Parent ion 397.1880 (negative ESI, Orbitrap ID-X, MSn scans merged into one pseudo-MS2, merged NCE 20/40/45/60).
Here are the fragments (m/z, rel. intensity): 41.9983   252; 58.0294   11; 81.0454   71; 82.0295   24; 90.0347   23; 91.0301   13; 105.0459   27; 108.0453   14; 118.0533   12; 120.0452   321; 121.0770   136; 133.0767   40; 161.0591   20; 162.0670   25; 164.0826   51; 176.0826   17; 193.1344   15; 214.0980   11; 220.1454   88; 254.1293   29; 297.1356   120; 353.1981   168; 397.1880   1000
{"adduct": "[M-H]-", "neutral_losses": "CO2 (carbon dioxide) to 353.1981", "formula": "C21H26N4O4", "rdbe": "11", "groups": "carboxylic acid, amide, lactam, benzene ring, pyrazole", "smiles": "Cn1cc(C2C(CNC(=O)c3cccc(C(=O)O)c3)CC(=O)N2C(C)(C)C)cn1", "name": "rac-3-({[(2R,3S)-1-tert-butyl-2-(1-methyl-1H-pyrazol-4-yl)-5-oxopyrrolidin-3-yl]methyl}carbamoyl)benzoic acid"}
